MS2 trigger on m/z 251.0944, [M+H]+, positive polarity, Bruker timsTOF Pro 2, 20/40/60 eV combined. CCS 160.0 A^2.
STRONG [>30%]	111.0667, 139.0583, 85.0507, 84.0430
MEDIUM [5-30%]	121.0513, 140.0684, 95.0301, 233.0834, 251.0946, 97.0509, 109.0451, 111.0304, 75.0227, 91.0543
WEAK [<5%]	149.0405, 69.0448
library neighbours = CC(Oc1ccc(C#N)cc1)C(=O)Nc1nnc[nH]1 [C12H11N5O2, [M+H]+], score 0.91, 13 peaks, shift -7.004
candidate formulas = C11H11FN4O2 (+2.1 ppm), C11H19FOS2 (+4.0 ppm), C10H16ClFN2O2 (-5.2 ppm); 18 CHNOPSFCl formulas within 10 ppm
formula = C11H11FN4O2
precursor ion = C11H12FN4O2+
diagnostic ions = 109.0451 = fluorobenzyl
smiles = C(C)(Oc1cccc(F)c1)C(=O)Nc1nnc[nH]1
